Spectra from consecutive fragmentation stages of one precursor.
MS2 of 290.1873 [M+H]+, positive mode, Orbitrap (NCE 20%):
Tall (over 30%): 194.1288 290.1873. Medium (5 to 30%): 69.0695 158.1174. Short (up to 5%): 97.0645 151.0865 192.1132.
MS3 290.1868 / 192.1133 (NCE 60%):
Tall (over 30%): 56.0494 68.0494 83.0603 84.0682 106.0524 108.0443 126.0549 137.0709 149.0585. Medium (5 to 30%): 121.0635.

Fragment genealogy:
C16H24N3O2+, minus C6H10O gives C10H14N3O+
formula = C16H23N3O2
smiles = COc1ccc(N2CCN(C(=O)C3CCCC3)CC2)nc1
